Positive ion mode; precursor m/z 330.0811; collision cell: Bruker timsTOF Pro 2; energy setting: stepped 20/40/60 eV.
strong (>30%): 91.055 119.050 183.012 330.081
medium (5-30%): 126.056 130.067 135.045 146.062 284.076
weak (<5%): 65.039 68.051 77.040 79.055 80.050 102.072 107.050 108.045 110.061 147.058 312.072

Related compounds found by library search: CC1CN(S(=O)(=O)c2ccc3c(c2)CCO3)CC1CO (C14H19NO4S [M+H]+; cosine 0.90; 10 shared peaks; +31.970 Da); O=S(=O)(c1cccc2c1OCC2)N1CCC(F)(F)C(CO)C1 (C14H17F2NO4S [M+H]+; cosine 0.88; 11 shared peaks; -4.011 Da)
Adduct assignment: [M+H]+
Formula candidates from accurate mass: C8H15F4NO8 (+1.3 ppm), C14H16FNO5S (+1.5 ppm), C17H13ClFN3O (+2.1 ppm), C9H14F3N5O3S (-9.5 ppm); 71 CHNOPSFCl formulas within 10 ppm
Neutral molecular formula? C14H16FNO5S
MS2 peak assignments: 130.067 C6H9FNO+, 119.050 C5H8FO2+, 91.055 C7H7+
Which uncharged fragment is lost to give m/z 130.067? C8H8O4S
Anything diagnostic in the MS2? 91.055 = benzyl/tropylium
Please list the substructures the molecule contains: carboxylic acid, sulfonamide, benzene ring, pyrrolidine
Which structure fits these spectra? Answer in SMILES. C(F)(C(=O)O)C1CCN(S(=O)(=O)c2cccc3c2OCC3)C1
Identify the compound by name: 2-[1-(2,3-dihydro-1-benzofuran-7-sulfonyl)pyrrolidin-3-yl]-2-fluoroacetic acid
